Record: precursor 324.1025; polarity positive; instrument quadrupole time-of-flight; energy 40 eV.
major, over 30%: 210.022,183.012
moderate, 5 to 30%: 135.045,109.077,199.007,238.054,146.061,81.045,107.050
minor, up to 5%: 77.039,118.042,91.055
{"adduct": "[M+H]+", "formula": "C14H17N3O4S", "smiles": "Cc1cccc(S(=O)(=O)NCCCn2cccn2)c1C(=O)O"}
